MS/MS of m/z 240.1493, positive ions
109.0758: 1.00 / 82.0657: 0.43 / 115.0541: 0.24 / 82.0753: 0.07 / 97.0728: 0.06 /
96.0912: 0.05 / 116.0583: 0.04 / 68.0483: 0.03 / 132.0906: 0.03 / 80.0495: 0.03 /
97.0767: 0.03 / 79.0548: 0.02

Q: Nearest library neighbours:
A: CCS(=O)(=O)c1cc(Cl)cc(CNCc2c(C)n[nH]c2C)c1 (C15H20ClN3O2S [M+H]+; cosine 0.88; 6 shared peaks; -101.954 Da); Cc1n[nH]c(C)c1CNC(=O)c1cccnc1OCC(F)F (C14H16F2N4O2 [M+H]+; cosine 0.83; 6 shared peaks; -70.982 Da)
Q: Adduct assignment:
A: [M+H]+
Q: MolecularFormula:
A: C15H17N3
Q: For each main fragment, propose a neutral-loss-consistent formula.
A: 115.0541 C9H7+; 109.0758 C6H9N2+; 97.0767 C5H9N2+; 80.0495 C5H6N+
Q: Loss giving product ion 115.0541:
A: C6H11N3
Q: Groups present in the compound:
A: secondary amine, benzene ring, pyrazole, alkyne
Q: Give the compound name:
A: [(3,5-dimethyl-1H-pyrazol-4-yl)methyl][(4-ethynylphenyl)methyl]amine
Q: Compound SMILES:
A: C#Cc1ccc(CNCc2c(C)n[nH]c2C)cc1
Q: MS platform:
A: Bruker timsTOF Pro 2
Q: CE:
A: 40 eV
Q: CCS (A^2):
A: 155.5
